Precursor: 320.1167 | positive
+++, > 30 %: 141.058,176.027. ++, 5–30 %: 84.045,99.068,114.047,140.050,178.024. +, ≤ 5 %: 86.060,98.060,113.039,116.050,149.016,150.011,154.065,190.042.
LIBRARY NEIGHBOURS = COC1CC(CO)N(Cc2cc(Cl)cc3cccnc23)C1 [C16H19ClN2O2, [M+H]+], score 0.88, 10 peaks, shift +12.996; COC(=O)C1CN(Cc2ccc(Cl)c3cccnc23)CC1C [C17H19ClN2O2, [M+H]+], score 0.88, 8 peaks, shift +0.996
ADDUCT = [M+H]+
NEUTRAL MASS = 319.1088
FORMULA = C16H18ClN3O2
FRAGMENTS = 176.027 C10H7ClN+, 141.058 C10H7N+, 99.068 C5H9NO+
RDBE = 9
SMILES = N1(Cc2cc(Cl)cc3cccnc23)CCOC(C)C1C(N)=O
NAME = (2R,3S)-4-[(6-chloroquinolin-8-yl)methyl]-2-methylmorpholine-3-carboxamide
INSTRUMENT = Bruker timsTOF Pro 2
COLLISION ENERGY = 60 eV
CCS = 167.8
